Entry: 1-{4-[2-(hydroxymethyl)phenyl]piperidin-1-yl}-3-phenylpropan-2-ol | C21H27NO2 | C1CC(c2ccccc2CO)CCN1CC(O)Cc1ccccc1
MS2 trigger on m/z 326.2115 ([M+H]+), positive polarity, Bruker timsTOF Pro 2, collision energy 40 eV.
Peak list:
70.065: 23 | 91.054: 100 | 117.070: 30 | 128.062: 20 | 143.086: 29 | 174.128: 18 | 186.128: 15 | 190.122: 14 | 202.123: 23 | 204.138: 19 | 308.202: 52 | 326.212: 18
